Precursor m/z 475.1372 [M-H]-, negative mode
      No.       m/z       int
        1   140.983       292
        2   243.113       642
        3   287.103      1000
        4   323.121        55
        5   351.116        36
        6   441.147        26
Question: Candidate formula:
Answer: C23H28N2O5S2
Question: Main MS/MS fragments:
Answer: 351.116 C20H19N2O2S-, 323.121 C19H19N2OS-, 287.103 C15H15N2O4-, 243.113 C14H15N2O2-, 140.983 C6H5S2-
Question: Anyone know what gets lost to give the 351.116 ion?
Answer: C3H8O3S
Question: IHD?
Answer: 11
Question: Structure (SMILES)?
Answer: CCOC(=O)C(CCc1ccccc1)NC1CSC(c2cccs2)CN(CC(=O)O)C1=O
Question: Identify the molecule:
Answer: Temocapril
Question: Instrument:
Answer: Orbitrap ID-X
Question: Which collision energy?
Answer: 20% (normalized)
